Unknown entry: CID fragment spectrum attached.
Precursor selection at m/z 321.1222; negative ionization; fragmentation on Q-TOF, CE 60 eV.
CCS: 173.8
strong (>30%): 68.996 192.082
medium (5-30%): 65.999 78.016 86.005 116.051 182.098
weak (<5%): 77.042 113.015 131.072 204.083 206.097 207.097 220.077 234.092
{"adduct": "[M-H]-", "formula": "C17H17F3N2O", "smiles": "c1(Cc2ccccc2NCC(=O)NCC(F)(F)F)ccccc1"}
